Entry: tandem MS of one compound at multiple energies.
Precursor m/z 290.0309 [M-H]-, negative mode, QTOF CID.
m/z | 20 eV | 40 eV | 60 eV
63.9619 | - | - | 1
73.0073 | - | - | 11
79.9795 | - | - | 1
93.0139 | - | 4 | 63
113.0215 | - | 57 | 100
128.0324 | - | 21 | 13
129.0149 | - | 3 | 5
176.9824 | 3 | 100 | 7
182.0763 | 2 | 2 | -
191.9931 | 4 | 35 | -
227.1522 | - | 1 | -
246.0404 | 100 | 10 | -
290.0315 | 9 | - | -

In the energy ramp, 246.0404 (C10H10F2NO2S-) starts as the base peak and 113.0215 (C6H3F2-) ends as it.
{"formula": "C11H11F2NO4S", "smiles": "O=C(O)C1CCN(S(=O)(=O)c2cc(F)cc(F)c2)C1"}
